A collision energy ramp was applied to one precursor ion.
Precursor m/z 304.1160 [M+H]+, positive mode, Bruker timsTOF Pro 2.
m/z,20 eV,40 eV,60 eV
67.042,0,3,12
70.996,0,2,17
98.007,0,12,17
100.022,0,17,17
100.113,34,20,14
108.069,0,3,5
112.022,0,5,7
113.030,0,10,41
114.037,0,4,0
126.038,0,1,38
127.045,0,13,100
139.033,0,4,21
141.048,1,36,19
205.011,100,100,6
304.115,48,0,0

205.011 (C6H9N2O2S2+) rules the low-energy spectrum, and 127.045 (C6H9NS+) rules the high-energy one.
formula	C12H21N3O2S2
smiles	Cc1nc(C)c(CNS(=O)(=O)N2CCC(C)CC2)s1
